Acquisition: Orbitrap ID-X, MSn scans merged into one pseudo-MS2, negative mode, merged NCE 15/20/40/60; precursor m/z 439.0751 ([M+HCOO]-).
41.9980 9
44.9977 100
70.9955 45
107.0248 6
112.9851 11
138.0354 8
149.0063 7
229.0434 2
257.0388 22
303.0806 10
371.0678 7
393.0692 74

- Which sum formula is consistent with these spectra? C19H14F4N2OS
- Observed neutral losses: CH2O2 (formic acid from the adduct) to 393.0692
- Are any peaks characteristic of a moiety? 41.9980 = cyanate
- Functional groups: amide, benzene ring, thiazole, trifluoromethyl, aryl fluoride
- What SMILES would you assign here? C(=O)(NCCc1csc(-c2ccc(C(F)(F)F)cc2)n1)c1ccc(F)cc1
